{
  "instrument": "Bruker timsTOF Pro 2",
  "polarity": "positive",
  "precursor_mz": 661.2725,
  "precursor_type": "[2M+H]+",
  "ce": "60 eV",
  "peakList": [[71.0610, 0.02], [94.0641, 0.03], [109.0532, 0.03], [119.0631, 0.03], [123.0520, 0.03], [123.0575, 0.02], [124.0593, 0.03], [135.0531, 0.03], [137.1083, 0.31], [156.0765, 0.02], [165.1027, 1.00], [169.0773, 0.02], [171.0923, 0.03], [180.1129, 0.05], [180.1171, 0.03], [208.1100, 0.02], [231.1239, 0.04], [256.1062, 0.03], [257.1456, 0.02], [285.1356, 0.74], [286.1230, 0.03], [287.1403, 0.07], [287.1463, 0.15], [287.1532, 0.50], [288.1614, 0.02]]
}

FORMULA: C16H18N4O4
PRECURSOR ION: C32H37N8O8+
FRAGMENTS: 137.1083 C8H13N2+
SMILES: CCc1n[nH]c(=O)c(CNC(=O)c2cc(C(=O)O)ccn2)c1CC
NAME: 2-{[(5,6-diethyl-3-oxo-2,3-dihydropyridazin-4-yl)methyl]carbamoyl}pyridine-4-carboxylic acid
